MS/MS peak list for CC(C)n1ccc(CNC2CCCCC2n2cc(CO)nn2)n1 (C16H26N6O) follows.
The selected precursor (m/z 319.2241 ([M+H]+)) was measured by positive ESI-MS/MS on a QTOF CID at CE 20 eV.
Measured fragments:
81.0453 135
98.0970 174
123.0920 999
220.1814 255
222.1352 107
247.1924 132
273.2078 221
319.2244 661
